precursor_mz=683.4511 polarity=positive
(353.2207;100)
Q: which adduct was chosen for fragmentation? [2M+Na]+. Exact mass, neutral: 330.2307. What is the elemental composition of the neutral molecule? C20H30N2O2. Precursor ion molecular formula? C40H60N4NaO4+. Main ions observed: 353.2207 C20H30N2NaO2+. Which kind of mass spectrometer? Bruker timsTOF Pro 2. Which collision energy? 40 eV. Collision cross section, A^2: 267.9.
